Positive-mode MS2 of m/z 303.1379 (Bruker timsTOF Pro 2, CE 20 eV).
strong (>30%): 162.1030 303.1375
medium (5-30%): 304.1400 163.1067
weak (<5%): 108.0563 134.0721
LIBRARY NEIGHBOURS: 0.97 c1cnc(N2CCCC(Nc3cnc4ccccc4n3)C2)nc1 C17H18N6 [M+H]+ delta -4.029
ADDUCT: [M+H]+
NEUTRAL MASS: 302.1298
FORMULA: C16H19ClN4
SMILES: Clc1ccccc1CNC1CCCN(c2cccnn2)C1
